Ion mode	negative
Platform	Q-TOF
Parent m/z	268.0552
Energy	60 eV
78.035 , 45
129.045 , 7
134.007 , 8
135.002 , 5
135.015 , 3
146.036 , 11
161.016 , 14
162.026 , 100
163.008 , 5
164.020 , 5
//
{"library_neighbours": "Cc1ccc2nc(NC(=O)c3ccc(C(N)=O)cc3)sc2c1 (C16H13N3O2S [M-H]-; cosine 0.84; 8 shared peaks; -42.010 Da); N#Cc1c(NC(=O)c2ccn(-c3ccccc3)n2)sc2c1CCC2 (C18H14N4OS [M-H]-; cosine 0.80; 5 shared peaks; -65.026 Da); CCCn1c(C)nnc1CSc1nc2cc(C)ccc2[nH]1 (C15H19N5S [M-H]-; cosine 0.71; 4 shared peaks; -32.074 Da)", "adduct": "[M-H]-", "candidate_formulas": "C14H11N3OS (+0.7 ppm), C11H9F6N (-5.4 ppm), C13H16ClNOS (-6.1 ppm), C15H12NO2P (+7.1 ppm); 29 CHNOPSFCl formulas within 10 ppm", "formula": "C14H11N3OS", "groups": "amide; benzene ring; pyridine; thiazole", "name": "N-(6-methyl-1,3-benzothiazol-2-yl)pyridine-4-carboxamide", "smiles": "Cc1ccc2nc(NC(=O)c3ccncc3)sc2c1"}
